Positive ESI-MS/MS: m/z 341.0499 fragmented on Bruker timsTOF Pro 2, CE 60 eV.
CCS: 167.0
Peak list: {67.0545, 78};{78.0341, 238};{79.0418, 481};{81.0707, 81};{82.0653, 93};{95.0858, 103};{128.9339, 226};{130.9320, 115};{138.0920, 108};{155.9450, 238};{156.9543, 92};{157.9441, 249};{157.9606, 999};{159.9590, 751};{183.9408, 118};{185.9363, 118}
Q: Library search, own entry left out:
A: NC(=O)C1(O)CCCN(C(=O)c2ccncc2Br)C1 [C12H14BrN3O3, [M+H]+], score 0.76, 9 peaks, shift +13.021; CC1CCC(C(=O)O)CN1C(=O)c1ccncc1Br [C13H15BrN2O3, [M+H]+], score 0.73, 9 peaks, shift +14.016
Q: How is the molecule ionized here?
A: [M+H]+
Q: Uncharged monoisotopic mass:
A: 340.0423
Q: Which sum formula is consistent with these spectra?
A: C14H17BrN2O3
Q: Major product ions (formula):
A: 183.9408 C6H3BrNO+; 157.9606 C5H5BrN+; 155.9450 C5H3BrN+; 79.0418 C5H5N+; 78.0341 C5H4N+
Q: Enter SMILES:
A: O=C(O)CCC1CCCCN1C(=O)c1ccncc1Br
